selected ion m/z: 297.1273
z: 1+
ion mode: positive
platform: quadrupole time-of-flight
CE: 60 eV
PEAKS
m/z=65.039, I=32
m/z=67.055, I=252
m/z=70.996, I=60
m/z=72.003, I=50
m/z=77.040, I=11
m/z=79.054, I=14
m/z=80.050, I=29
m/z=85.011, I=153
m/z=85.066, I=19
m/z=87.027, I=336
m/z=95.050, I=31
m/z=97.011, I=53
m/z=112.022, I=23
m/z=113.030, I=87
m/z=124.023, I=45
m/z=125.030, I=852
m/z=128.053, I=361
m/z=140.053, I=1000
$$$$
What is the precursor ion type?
[M+H]+
What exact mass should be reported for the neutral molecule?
296.1195
Formula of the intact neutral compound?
C14H20N2O3S
Fragment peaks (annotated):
140.053 C7H10NS+; 128.053 C6H10NS+; 125.030 C6H7NS+; 124.023 C6H6NS+; 113.030 C5H7NS+; 97.011 C5H5S+; 67.055 C5H7+; 65.039 C5H5+
Report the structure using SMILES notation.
CCc1cnc(CCNC(=O)C2CCC(C(=O)O)C2)s1
